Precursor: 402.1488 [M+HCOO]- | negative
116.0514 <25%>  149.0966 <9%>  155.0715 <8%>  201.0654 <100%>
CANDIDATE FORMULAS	C19H23N3O2S (-1.4 ppm), C15H24F4NO2P (+7.1 ppm), C13H21FN7O2P (+7.7 ppm), C13H25F2N3O4S (-7.8 ppm), C14H20F5N3O2 (+8.5 ppm); 68 CHNOPSFCl formulas within 10 ppm
FORMULA	C19H23N3O2S
FRAGMENTS	201.0654 C11H9N2O2-, 116.0514 C8H6N-
SMILES	CNC(=O)C1Cc2ccccc2N1C(=O)c1sc(CC(C)C)nc1C
INSTRUMENT	Bruker timsTOF Pro 2
COLLISION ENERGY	stepped 20/40/60 eV
CCS	193.8
